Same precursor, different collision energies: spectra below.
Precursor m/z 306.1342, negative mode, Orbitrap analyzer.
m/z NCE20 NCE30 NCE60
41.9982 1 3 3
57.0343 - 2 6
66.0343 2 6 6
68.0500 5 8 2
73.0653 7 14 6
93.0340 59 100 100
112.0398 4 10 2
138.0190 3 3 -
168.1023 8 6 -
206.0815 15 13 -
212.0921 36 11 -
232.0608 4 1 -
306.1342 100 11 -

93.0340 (C6H5O-) becomes the base peak at high energy, while 306.1342 (C16H20NO5-) holds that role at low energy.
Adduct: [M-H]-
Formula: C16H21NO5
Smiles: OC(=O)C1CC(Oc2ccccc2)CN1C(=O)OC(C)(C)C
